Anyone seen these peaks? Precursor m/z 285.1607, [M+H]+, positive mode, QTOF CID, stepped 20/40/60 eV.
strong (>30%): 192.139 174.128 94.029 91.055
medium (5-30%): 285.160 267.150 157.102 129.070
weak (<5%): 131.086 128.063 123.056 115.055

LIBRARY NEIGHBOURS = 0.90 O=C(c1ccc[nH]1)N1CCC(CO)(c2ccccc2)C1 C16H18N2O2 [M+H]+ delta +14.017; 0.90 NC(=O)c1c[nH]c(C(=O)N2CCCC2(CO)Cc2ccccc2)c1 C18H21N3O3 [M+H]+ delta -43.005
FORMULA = C17H20N2O2
PRECURSOR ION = C17H21N2O2+
FRAGMENTS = 192.139 C12H18NO+; 174.128 C12H16N+; 91.055 C7H7+
DIAGNOSTIC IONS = 91.055 = benzyl/tropylium
SMILES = O=C(c1ccc[nH]1)N1CCCC1(CO)Cc1ccccc1
NAME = [2-benzyl-1-(1H-pyrrole-2-carbonyl)pyrrolidin-2-yl]methanol
